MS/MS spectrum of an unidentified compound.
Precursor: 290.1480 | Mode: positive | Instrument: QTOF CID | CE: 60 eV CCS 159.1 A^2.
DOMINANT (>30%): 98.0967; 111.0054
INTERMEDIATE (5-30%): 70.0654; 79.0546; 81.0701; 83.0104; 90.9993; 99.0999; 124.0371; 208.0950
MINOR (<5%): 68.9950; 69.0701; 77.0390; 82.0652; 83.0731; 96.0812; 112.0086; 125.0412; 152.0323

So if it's [M+H]+, the molecule itself is 290.1480 - 1.0073 = 289.1407 Da.
Neutral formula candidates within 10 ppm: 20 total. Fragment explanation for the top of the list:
C8H16FN9O2 -1.3 ppm, 90%
C13H18F3N3O +1.8 ppm, 98%
C15H19N3O3 -6.6 ppm, 90%
C10H19N5O5 +7.3 ppm, 92%
Result: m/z 68.9950 explained (CF3+, C13H18F3N3O); not explained (C10H19N5O5).
Selected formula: C13H18F3N3O (error +1.8 ppm, RDBE 5).
Key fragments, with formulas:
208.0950 C9H13F3NO+, loss of C4H6N2
124.0371 C4H5F3N+, loss of C9H14N2O
111.0054 C3H2F3O+, loss of C10H17N3
98.0967 C6H12N+, loss of C7H7F3N2O
90.9993 C3HF2O+, loss of C10H18FN3
83.0104 C2H2F3+, loss of C11H17N3O
81.0701 C6H9+, loss of C7H10F3N3O
79.0546 C6H7+, loss of C7H12F3N3O
70.0654 C4H8N+, loss of C9H11F3N2O
Portions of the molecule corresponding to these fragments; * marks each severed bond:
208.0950 *CC1CCCCN1C(=O)CC(F)(F)F
111.0054 *C(=O)CC(F)(F)F
98.0967 *CC1CCCCN1*
83.0104 *CC(F)(F)F
Everything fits Cc1cnn(CC2CCCCN2C(=O)CC(F)(F)F)c1, a C13H18F3N3O molecule.
